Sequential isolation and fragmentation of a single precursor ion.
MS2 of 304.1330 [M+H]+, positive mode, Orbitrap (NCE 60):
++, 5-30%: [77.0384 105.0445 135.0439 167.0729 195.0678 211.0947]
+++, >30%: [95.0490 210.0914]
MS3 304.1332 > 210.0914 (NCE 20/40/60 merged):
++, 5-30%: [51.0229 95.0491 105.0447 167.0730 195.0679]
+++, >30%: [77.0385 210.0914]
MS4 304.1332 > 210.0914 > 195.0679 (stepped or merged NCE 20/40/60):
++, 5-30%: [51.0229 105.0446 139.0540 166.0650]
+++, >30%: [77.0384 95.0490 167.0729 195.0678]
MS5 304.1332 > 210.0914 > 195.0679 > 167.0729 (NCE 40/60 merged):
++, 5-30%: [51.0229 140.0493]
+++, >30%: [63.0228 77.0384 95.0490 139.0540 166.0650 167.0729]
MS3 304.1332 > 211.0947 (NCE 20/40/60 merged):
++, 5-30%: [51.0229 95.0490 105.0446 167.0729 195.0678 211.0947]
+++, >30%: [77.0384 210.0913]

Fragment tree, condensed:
C20H18NO2+ -(C6H6O)-> C14H12NO+ -(CH3)-> C13H9NO+ -(CO)-> C12H9N+
1. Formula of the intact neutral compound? C20H17NO2
2. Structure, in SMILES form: COc1ccc(C(=Nc2ccccc2)Oc2ccccc2)cc1
3. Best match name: phenyl 4-methoxy-N-phenylbenzenecarboximidoate
